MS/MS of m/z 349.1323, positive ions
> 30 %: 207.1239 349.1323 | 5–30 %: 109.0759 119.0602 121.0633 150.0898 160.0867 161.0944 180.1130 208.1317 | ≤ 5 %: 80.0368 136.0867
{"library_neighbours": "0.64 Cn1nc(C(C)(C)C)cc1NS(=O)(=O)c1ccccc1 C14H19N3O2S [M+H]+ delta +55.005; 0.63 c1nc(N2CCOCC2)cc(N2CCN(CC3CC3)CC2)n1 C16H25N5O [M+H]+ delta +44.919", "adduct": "[M+H]+", "neutral_mass": "348.1256", "formula": "C16H20N4O3S", "fragments": "208.1317 C10H16N4O+, 207.1239 C10H15N4O+, 180.1130 C9H14N3O+, 161.0944 C9H11N3+, 160.0867 C9H10N3+, 150.0898 C7H10N4+, 119.0602 C7H7N2+, 109.0759 C6H9N2+", "smiles": "Cc1cc(N2CCOCC2)nc(CNS(=O)(=O)c2ccccc2)n1", "instrument": "Orbitrap ID-X, MSn scans merged into one pseudo-MS2", "collision_energy": "stepped or merged NCE 20/40/45/60"}
